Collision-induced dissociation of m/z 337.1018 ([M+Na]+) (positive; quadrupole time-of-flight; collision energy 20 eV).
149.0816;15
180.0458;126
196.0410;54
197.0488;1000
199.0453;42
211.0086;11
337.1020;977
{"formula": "C14H22N2O2S2", "fragments": "197.0488 C7H12NNaO2S+, 196.0410 C7H11NNaO2S+, 180.0458 C7H11NNaOS+", "name": "N-cyclopentyl-2-{[2-(propan-2-yl)-1,3-thiazol-4-yl]methanesulfinyl}acetamide", "smiles": "CC(C)c1nc(CS(=O)CC(=O)NC2CCCC2)cs1"}
